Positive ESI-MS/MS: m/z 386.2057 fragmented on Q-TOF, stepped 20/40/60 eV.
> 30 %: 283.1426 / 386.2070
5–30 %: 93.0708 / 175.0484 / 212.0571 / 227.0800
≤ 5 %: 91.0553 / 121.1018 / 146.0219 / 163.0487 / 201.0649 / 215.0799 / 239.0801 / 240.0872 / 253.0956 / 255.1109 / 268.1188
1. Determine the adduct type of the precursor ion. [M+H]+
2. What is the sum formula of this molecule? C19H26F3N3O2
3. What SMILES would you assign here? C(COC)C(=O)NC1C2CCCN(c3ccc(C(F)(F)F)cn3)C2C1(C)C
